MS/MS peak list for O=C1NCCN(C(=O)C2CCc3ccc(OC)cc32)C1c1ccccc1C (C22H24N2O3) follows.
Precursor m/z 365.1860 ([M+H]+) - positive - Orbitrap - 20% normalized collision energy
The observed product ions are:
S (over 30%) | 147.0802 [C10H11O+]
M (5 to 30%) | 99.0551 [C4H7N2O+],218.1175 [C13H16NO2+],273.1232 [C15H17N2O3+]
W (up to 5%) | 175.0752 [C11H11O2+],191.1177 [C11H15N2O+],245.1283 [C14H17N2O2+],337.1904 [C21H25N2O2+],365.1851 [C22H25N2O3+]
